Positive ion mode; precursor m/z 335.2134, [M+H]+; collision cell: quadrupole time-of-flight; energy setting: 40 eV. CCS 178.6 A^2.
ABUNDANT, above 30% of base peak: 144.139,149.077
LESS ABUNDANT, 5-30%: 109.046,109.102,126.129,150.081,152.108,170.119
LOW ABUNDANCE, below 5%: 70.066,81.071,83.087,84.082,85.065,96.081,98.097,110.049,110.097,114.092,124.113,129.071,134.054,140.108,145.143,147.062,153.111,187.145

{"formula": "C19H27FN2O2", "smiles": "O=C(NC1CCCc2ccc(F)cc21)N1CCCC(CCO)CC1", "name": "N-[(1S)-7-fluoro-1,2,3,4-tetrahydronaphthalen-1-yl]-4-(2-hydroxyethyl)azepane-1-carboxamide"}
